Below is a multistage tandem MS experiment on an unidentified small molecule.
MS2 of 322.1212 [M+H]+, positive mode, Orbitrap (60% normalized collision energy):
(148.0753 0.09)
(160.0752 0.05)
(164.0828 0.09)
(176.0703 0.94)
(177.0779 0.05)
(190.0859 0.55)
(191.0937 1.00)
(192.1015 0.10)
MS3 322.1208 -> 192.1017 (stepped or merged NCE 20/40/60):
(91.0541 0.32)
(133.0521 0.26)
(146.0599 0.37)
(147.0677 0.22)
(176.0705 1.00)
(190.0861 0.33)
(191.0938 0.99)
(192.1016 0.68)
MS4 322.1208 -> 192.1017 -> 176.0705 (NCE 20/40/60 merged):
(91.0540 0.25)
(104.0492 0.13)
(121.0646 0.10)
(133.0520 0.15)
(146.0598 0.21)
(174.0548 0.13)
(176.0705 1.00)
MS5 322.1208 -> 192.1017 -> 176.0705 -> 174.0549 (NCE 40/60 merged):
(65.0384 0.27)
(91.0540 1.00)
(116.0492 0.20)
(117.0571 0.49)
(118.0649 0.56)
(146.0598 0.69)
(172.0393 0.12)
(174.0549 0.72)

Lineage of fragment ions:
C15H20N3O3S+ -(C4H6N2OS)-> C11H14NO2+ -(CH4)-> C10H10NO2+ -(H2)-> C10H8NO2+
What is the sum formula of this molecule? C15H19N3O3S
Title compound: 6,7-dimethoxy-2-[3-(methoxymethyl)-1,2,4-thiadiazol-5-yl]-1,2,3,4-tetrahydroisoquinoline
Write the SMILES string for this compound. COCc1nsc(N2CCc3cc(OC)c(OC)cc3C2)n1
